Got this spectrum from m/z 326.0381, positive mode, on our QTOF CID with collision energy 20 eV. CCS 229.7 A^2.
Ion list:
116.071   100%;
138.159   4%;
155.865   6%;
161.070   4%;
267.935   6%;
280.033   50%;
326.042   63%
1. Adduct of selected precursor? [M+H]+
2. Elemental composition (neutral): C14H16BrNO3
3. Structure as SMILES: O=C(O)C1CCCN1C(=O)CCc1cccc(Br)c1
